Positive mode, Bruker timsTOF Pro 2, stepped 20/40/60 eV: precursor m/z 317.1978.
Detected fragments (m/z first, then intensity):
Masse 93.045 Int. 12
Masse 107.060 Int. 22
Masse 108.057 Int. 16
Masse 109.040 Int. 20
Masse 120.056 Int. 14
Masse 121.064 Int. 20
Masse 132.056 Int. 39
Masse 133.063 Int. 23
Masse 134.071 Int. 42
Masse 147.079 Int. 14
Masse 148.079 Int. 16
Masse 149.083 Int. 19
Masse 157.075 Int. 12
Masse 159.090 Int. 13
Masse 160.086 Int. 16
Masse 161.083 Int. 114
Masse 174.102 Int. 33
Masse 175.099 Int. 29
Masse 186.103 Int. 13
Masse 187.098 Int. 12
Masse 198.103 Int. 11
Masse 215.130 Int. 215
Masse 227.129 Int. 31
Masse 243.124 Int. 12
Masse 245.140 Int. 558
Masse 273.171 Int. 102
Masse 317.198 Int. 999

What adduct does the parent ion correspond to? [M+H]+. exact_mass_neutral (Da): 316.1899. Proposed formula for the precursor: C17H25N4O2+. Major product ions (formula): 273.171 C15H21N4O+, 245.140 C13H17N4O+, 227.129 C13H15N4+, 215.130 C12H15N4+, 174.102 C10H12N3+, 161.083 C8H9N4+, 134.071 C7H8N3+, 132.056 C7H6N3+. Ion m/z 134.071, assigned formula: C7H8N3+. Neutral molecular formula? C17H24N4O2. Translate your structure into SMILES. CCOC1CC(O)C12CCN(c1nc(C)nc3[nH]ccc13)CC2.
